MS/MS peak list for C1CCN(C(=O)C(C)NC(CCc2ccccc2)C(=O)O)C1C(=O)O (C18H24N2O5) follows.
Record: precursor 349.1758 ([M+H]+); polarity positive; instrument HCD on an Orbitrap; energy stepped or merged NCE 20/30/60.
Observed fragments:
56.049 18 C3H6N+
91.054 38 C7H7+
102.055 19 C4H8NO2+
116.071 12 C5H10NO2+
117.070 49 C9H9+
160.112 19 C11H14N+
206.118 100 C12H16NO2+
303.171 16 C17H23N2O3+
